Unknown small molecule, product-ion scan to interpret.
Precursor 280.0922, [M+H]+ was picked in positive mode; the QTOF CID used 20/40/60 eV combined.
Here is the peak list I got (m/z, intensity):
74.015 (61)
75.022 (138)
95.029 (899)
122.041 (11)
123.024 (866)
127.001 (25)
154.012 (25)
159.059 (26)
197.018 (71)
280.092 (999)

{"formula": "C13H14FN3OS", "smiles": "CC(C)(C)c1nsc(NC(=O)c2cccc(F)c2)n1"}
